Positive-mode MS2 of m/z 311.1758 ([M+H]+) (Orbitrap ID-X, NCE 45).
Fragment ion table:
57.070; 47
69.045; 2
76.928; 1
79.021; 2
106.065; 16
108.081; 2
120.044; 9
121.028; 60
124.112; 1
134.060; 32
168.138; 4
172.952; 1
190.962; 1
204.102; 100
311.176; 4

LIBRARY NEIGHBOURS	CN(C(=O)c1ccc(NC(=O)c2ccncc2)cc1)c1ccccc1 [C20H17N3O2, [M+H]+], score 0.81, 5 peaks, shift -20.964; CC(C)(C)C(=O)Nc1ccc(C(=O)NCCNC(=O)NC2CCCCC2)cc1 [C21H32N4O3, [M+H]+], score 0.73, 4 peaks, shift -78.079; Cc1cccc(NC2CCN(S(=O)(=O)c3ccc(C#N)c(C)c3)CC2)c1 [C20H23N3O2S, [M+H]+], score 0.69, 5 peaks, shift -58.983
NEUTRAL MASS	310.1681
FORMULA	C19H22N2O2
FRAGMENTS	204.102 C12H14NO2+, 134.060 C8H8NO+, 57.070 C4H9+
DIAGNOSTIC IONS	57.070 = butyl cation
NAME	4-[(2,2-dimethylpropanoyl)amino]-N-methyl-N-phenylbenzamide
SMILES	CN(C(=O)c1ccc(NC(=O)C(C)(C)C)cc1)c1ccccc1
